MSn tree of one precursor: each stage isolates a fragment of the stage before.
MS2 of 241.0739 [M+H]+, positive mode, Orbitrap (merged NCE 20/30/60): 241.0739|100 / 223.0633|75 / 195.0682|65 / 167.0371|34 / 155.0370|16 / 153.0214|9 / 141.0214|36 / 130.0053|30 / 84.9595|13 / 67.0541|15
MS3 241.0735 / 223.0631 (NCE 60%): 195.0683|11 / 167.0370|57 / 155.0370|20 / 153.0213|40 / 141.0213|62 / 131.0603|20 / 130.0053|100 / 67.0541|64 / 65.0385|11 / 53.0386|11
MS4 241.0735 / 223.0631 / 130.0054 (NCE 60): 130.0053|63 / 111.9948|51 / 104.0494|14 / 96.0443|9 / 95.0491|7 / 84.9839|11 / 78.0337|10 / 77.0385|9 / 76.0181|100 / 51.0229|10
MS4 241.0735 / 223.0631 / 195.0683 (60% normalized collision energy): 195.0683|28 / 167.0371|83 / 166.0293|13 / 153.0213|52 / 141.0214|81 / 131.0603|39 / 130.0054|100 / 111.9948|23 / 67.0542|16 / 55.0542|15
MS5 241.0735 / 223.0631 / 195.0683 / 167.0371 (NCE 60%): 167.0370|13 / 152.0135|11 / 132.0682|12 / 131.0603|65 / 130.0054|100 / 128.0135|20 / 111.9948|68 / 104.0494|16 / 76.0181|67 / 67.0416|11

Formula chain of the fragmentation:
C11H14ClN2O2+, minus H2O gives C11H12ClN2O+, minus CO gives C10H12ClN2+, minus C2H4 gives C8H8ClN2+
Q: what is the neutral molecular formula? C11H13ClN2O2
Best-matching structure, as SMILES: O=C(O)C1CCCN(c2ncccc2Cl)C1
